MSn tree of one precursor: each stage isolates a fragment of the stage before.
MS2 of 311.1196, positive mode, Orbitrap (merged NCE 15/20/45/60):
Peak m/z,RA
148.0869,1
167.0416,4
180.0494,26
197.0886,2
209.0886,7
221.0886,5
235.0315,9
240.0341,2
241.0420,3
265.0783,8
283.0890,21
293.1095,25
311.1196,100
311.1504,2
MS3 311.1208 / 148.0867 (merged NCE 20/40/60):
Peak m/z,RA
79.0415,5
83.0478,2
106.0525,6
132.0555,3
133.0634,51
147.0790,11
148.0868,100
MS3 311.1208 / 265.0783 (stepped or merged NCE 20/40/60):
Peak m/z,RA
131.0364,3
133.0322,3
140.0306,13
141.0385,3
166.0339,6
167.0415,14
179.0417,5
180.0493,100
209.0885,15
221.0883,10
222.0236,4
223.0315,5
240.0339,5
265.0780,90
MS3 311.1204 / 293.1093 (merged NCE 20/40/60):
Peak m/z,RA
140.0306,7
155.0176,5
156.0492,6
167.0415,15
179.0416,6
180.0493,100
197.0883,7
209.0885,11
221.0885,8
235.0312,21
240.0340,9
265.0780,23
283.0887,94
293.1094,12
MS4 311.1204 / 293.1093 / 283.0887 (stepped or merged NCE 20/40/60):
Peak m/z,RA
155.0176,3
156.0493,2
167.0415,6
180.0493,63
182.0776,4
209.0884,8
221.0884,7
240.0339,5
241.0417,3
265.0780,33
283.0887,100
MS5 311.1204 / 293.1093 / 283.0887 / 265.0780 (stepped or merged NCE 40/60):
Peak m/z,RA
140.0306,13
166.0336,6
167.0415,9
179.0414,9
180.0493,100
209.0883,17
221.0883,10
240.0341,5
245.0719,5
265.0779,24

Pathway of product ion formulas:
C15H17F2N2O3+, minus C2H6O gives C13H11F2N2O2+
C15H17F2N2O3+, minus H2O gives C15H15F2N2O2+
Question: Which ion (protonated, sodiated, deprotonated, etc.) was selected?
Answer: [M+H]+
Question: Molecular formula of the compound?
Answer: C15H16F2N2O3
Question: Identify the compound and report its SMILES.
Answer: CCCNc1c(F)cc2c(=O)c(C(=O)O)cn(CC)c2c1F
